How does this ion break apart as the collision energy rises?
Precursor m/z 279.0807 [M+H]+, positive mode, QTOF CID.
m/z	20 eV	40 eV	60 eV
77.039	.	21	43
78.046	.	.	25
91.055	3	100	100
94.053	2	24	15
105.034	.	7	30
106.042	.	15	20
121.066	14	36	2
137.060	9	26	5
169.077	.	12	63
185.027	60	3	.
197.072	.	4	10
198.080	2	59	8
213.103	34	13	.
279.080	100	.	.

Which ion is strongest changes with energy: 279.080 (C13H15N2O3S+) at the low end, 91.055 (C7H7+) at the high end.
formula	C13H14N2O3S
smiles	COc1ccc(S(=O)(=O)Nc2ccccn2)cc1C
